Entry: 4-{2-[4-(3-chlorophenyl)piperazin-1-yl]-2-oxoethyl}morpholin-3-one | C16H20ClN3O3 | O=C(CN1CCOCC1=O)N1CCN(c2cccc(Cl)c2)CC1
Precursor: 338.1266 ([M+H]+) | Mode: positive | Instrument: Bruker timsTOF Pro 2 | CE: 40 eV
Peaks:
  86.061;83.0
  114.055;100.0
  142.050;16.7
  154.042;4.5
  197.085;14.7
CCS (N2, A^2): 174.3
